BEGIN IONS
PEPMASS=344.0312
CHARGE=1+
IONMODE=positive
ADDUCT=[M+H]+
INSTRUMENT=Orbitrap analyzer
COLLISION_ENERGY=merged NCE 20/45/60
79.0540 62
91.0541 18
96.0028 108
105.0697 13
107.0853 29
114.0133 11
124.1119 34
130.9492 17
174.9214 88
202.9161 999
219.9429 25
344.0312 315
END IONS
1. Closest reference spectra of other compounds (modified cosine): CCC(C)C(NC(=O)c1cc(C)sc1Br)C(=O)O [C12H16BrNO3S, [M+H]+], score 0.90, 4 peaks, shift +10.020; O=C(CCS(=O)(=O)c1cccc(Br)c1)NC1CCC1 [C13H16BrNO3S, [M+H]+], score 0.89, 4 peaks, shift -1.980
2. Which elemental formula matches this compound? C14H18BrNO2S
3. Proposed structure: Cc1cc(C(=O)N2CCC3(CO)CCCC23)c(Br)s1
